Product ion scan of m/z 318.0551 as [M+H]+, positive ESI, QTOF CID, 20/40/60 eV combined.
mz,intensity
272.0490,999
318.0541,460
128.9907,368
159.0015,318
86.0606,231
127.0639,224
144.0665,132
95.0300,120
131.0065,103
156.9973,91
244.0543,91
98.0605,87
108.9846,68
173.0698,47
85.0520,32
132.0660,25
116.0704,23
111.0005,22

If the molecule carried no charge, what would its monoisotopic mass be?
317.0466
Assigned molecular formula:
C13H13ClFNO5
Putative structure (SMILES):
O=C(O)C1CN(C(=O)COc2ccc(F)c(Cl)c2)CCO1
